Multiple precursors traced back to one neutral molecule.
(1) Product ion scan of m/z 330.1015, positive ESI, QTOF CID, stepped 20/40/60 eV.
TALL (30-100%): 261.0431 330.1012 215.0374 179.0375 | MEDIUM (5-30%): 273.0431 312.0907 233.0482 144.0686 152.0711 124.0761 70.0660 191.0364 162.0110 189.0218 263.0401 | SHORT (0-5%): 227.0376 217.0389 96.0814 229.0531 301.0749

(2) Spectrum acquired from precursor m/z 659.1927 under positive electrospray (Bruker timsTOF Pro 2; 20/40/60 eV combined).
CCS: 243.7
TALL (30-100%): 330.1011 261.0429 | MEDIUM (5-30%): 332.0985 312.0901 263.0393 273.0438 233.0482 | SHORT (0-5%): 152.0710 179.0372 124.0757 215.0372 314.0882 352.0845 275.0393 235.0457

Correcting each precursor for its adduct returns 329.0942 from 330.1015 as [M+H]+; 329.0927 from 659.1927 as [2M+H]+.
- Molecular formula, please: C17H16ClN3O2
- Identify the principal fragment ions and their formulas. from the [M+H]+ precursor, 312.0907 C17H15ClN3O+; 273.0431 C14H10ClN2O2+; 261.0431 C13H10ClN2O2+; 215.0374 C12H8ClN2+; 179.0375 C9H8ClN2+
- Structure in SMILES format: O=C(Nc1ccc(Cl)c2cccnc12)C1CC(=O)N(C2CC2)C1
